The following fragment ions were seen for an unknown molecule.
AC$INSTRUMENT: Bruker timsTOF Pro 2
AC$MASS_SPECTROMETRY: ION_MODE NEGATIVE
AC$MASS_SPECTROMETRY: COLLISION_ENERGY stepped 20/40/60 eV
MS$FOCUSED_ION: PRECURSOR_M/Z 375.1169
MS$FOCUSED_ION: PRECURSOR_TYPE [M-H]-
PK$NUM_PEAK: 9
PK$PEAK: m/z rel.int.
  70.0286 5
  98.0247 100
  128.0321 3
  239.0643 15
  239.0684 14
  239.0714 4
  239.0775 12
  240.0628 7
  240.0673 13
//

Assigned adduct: [M-H]-. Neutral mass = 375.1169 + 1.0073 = 376.1242 Da.
Mass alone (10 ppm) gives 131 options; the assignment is C19H18F2N2O4, error +1.9 ppm, RDBE 11.
Top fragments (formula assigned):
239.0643 C11H9F2N2O2-, loss of C8H8O2
98.0247 C4H4NO2-, loss of C15H13F2NO2
70.0286 C3H4NO-, loss of C16H13F2NO3
Which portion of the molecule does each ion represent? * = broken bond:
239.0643 *NC(=O)C1CC(=O)N(c2cc(F)cc(F)c2)C1
We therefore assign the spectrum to COc1cc(CNC(=O)C2CC(=O)N(c3cc(F)cc(F)c3)C2)ccc1O, a compound of formula C19H18F2N2O4.
